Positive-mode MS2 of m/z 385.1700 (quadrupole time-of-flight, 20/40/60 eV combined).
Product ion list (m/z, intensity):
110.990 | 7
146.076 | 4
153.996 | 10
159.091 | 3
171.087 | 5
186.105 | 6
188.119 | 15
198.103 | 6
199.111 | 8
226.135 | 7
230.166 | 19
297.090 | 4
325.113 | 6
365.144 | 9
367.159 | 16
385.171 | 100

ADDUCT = [M+H]+
NEUTRAL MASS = 384.1620
PRECURSOR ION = C20H25N4O2S+
FRAGMENTS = 367.159 C20H23N4OS+; 230.166 C14H20N3+; 188.119 C11H14N3+
NEUTRAL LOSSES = H2O (water) to 367.159
FORMULA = C20H24N4O2S
RDBE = 11
GROUPS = amide; aniline nitrogen; benzene ring; pyrrolidine; thiophene
SMILES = C1CCN(c2cccc(N3CCCC3)c2NC(=O)c2ccc(C(N)=O)s2)C1
